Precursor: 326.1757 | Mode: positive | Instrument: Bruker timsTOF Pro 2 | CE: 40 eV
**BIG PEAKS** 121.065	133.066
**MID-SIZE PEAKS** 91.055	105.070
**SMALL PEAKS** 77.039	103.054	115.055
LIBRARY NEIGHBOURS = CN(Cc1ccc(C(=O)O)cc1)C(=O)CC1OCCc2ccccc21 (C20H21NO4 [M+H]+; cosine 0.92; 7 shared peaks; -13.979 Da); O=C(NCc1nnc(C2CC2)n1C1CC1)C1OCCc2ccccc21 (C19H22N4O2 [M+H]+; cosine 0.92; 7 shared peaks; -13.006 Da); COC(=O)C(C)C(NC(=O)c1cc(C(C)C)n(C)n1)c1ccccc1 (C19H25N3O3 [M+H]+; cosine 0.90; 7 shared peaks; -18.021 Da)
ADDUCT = [M+H]+
FORMULA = C20H23NO3
FRAGMENTS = 133.066 C9H9O+; 121.065 C8H9O+; 115.055 C9H7+; 105.070 C8H9+; 91.055 C7H7+; 77.039 C6H5+
GROUPS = amide, methoxy, benzene ring
SMILES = COc1cccc(CN(C)C(=O)CC2OCCc3ccccc32)c1
